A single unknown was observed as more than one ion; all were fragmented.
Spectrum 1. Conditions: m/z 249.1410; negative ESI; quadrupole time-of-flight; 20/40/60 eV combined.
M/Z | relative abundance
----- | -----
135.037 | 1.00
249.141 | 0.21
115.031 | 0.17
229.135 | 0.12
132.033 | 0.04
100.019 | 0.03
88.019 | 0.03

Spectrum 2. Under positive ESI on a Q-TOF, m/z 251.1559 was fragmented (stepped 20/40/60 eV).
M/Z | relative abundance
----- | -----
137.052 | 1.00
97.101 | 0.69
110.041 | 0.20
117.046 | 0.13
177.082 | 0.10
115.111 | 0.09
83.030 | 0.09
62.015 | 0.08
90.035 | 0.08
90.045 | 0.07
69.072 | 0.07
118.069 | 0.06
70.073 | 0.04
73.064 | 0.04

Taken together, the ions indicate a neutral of 250.1483 from 249.1410 as [M-H]-, 250.1486 from 251.1559 as [M+H]+.
1. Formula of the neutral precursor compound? C14H19FN2O
2. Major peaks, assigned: from the [M+H]+ precursor, 177.082 C10H10FN2+, 137.052 C7H6FN2+, 115.111 C7H15O+, 110.041 C6H5FN+, 97.101 C7H13+
3. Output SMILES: CCC(CC(C)CO)Nc1ccc(C#N)cc1F
